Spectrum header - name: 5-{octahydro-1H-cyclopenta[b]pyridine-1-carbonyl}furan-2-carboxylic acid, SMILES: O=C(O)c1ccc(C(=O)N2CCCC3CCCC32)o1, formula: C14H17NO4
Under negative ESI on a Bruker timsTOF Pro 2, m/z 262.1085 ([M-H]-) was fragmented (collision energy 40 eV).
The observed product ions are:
strong (>30%): 218.1197 [C13H16NO2-] 123.0317 [C6H5NO2-] 109.0178 [C5H3NO2-] 97.0298 [C5H5O2-]
medium (5-30%): 191.1061 176.1092 [C11H14NO-] 151.0654 [C8H9NO2-] 136.0422 [C7H6NO2-] 135.0795 108.0093 [C5H2NO2-] 95.0124 [C5H3O2-]
weak (<5%): 177.0212 [C9H5O4-]
Ion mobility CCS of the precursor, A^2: 166.3
